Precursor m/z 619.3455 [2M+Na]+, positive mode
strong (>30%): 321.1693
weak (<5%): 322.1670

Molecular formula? C17H22N4O. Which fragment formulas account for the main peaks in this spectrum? 321.1693 C17H22N4NaO+. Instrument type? Bruker timsTOF Pro 2. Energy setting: 40 eV. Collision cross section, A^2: 250.5.
